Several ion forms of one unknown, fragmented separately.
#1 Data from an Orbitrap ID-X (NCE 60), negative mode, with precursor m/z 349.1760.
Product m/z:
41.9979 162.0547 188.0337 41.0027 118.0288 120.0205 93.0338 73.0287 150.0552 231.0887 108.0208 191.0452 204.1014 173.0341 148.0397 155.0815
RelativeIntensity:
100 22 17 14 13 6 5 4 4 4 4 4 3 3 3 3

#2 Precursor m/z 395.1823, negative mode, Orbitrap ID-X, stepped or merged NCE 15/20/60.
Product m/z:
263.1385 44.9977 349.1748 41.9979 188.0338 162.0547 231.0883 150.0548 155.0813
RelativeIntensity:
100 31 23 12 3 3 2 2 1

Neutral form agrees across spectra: 350.1833 from 349.1760 as [M-H]-, 350.1841 from 395.1823 as [M+HCOO]-.
Predicted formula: C18H26N2O5. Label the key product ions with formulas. from the [M-H]- precursor, 188.0337 C10H6NO3-; 162.0547 C9H8NO2-; 118.0288 C7H4NO-; 41.9979 CNO-; 41.0027 C2HO-. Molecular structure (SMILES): COC(=O)CCNC(=O)C(CC(C)C)NC(=O)c1ccc(OC)cc1.
